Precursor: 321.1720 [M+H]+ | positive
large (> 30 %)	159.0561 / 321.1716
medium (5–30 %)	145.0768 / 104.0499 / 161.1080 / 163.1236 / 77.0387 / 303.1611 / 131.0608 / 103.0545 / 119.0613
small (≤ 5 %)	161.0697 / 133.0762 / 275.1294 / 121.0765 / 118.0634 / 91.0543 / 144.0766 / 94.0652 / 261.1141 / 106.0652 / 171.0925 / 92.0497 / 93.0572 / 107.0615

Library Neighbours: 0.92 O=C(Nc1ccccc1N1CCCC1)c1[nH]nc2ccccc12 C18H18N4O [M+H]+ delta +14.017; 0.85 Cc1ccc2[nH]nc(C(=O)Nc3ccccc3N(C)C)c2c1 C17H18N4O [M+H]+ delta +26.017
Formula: C19H20N4O
Fragments: 303.1611 C19H19N4+, 163.1236 C10H15N2+, 161.1080 C10H13N2+, 159.0561 C9H7N2O+, 145.0768 C9H9N2+, 131.0608 C8H7N2+, 104.0499 C7H6N+, 77.0387 C6H5+
Smiles: Cc1ccc2[nH]nc(C(=O)Nc3ccccc3N3CCCC3)c2c1
Instrument: Bruker timsTOF Pro 2
Collision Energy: stepped 20/40/60 eV
Ccs: 178.3
